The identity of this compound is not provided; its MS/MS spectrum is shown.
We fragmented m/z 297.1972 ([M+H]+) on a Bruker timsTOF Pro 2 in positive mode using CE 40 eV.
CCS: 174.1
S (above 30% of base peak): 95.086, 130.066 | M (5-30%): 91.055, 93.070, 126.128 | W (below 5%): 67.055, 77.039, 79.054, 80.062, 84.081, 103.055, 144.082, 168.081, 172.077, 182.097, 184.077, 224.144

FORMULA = C19H24N2O
SMILES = c12ccc(CCC(=O)N(C)C(C3CC3)C3CC3)cc1cc[nH]2
